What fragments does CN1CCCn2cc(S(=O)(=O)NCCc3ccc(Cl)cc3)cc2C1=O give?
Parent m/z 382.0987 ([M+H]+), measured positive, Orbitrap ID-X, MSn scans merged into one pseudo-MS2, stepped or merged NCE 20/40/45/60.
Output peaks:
-----
#1 53.0022[25] <C3HO+>
#2 70.0649[52] <C4H8N+>
#3 80.0493[66] <C5H6N+>
#4 106.0649[14] <C7H8N+>
#5 165.1021[100] <C9H13N2O+>
#6 179.0814[39]
#7 227.0485[20] <C9H11N2O3S+>
#8 382.0981[100] <C17H21ClN3O3S+>
-----
